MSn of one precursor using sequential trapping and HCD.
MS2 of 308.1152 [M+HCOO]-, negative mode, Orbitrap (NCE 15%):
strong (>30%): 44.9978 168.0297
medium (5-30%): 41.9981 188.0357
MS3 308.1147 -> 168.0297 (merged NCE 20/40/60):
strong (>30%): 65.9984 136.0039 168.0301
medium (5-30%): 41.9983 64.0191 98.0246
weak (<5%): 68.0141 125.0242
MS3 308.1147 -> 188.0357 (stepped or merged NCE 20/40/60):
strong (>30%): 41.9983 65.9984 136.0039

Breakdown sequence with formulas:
C12H19FNO7- -(C5H13FO3)-> C7H6NO4-
{"formula": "C11H18FNO5", "smiles": "COC(=O)CC(NC(=O)OC(C)(C)C)C(=O)CF", "name": "Boc-D-FMK"}
